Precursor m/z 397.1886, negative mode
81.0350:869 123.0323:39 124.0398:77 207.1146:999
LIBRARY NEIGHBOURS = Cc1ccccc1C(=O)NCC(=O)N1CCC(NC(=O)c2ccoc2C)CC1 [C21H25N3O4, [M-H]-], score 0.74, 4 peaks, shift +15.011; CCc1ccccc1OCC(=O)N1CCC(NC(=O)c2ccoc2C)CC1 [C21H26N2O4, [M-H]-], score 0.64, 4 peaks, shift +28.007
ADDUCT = [M-H]-
CANDIDATE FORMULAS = C14H32ClN6O3P (-0.8 ppm), C21H26N4O4 (+1.2 ppm), C15H28F2N4O6 (-4.6 ppm), C18H36ClO5P (-7.6 ppm), C17H28FN6O2P (-9.2 ppm); 86 CHNOPSFCl formulas within 10 ppm
FORMULA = C21H26N4O4
FRAGMENTS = 207.1146 C11H15N2O2-, 124.0398 C6H6NO2-, 81.0350 C5H5O-
NAME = N-[(4-acetamidophenyl)methyl]-4-(2-methylfuran-3-amido)piperidine-1-carboxamide
SMILES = CC(=O)Nc1ccc(CNC(=O)N2CCC(NC(=O)c3ccoc3C)CC2)cc1
INSTRUMENT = Bruker timsTOF Pro 2
COLLISION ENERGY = 60 eV
CCS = 192.1
